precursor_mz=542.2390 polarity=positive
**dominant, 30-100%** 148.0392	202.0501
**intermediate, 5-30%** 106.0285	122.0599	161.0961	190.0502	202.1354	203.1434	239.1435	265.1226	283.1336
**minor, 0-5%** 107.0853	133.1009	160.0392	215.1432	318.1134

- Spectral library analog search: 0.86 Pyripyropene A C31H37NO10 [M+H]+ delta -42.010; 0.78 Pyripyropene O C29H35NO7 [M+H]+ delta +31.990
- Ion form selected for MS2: [M+H]+
- How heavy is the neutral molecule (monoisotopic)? 541.2312
- Formula: C29H35NO9
- Loss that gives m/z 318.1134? C9H20O6
- Degree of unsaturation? 13
- Assign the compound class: Lipids and lipid-like molecules > Steroids and steroid derivatives > Steroid lactones
- Which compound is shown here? 7-deacetylpyripyropene A
- Structure, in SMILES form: CC(=O)OCC1(C)C(OC(C)=O)CCC2(C)C1CC(O)C1(C)Oc3cc(-c4cccnc4)oc(=O)c3C(O)C21
- Instrument: Orbitrap ID-X
- Which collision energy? NCE 45
